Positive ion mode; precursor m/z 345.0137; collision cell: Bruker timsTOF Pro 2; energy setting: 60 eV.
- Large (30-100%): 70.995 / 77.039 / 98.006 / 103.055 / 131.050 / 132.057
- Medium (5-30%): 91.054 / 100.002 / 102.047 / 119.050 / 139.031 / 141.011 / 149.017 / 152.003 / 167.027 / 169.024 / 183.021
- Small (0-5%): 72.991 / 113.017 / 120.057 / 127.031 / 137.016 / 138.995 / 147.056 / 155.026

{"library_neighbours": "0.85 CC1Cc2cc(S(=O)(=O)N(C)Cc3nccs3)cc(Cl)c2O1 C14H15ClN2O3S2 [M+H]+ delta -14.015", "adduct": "[M+H]+", "formula": "C13H13ClN2O3S2", "diagnostic_ions": "91.054 = benzyl/tropylium, 77.039 = phenyl", "groups": "sulfonamide, benzene ring, thiazole, aryl chloride", "name": "7-chloro-2-methyl-N-[(1,3-thiazol-4-yl)methyl]-2,3-dihydro-1-benzofuran-5-sulfonamide", "smiles": "CC1Cc2cc(S(=O)(=O)NCc3cscn3)cc(Cl)c2O1"}
